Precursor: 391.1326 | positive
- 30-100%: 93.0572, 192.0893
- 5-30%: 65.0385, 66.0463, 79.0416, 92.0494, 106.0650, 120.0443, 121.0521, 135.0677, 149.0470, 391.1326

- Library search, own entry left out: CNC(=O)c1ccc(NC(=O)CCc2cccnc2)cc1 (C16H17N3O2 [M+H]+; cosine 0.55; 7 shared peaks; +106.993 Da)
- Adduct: [M+H]+
- Monoisotopic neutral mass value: 390.1249
- What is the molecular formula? C19H22N2O5S
- Which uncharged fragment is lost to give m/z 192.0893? C9H11O3S
- Ring/double-bond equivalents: 10
- Please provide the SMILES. O=C1c2cc(NS(=O)(=O)c3cc(C)c(C)cc3OC)ccc2OCCN1C
- Instrument: Orbitrap ID-X, MSn scans merged into one pseudo-MS2
- Collision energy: stepped or merged NCE 20/30/40/60
